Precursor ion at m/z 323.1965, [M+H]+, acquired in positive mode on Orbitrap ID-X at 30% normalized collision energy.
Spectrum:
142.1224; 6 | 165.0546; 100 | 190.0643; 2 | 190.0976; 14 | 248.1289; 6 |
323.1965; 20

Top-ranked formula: C17H26N2O4. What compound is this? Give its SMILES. COCCN1CCC(NC(=O)c2ccc(OC)cc2OC)CC1.
